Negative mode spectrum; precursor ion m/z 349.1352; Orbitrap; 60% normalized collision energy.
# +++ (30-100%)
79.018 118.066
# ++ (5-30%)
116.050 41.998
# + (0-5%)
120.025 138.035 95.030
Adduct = [M-H]-
Formula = C21H19FN2O2
Smiles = O=C(NCC(c1ccco1)N1CCc2ccccc21)c1cccc(F)c1
